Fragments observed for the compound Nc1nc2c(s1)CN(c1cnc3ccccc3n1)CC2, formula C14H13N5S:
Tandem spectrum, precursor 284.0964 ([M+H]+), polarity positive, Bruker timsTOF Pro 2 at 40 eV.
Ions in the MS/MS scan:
above 30% of base peak: 127.0327 [C5H7N2S+] 129.0449 [C8H5N2+] 158.0716 [C9H8N3+]
5-30%: 97.0108 100.0219 131.0609 [C8H7N2+] 139.0326 [C6H7N2S+] 146.0714 [C8H8N3+]
below 5%: 80.0497 81.0571 85.0110 102.0335 112.0218 [C5H6NS+] 208.0876
Collision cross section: 169.9
